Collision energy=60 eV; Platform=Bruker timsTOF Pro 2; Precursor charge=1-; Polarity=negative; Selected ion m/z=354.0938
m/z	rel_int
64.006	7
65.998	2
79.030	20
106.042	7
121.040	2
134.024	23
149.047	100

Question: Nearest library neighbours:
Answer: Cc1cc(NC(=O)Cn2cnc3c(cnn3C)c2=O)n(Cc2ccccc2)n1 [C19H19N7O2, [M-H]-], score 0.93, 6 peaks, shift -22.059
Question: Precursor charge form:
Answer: [M-H]-
Question: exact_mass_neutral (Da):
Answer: 355.1005
Question: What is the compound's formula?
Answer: C13H12F3N7O2
Question: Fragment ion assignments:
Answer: 149.047 C6H5N4O-, 106.042 C5H4N3-, 79.030 C4H3N2-
Question: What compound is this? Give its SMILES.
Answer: Cn1nc(C(F)(F)F)cc1NC(=O)Cn1cnc2c(cnn2C)c1=O
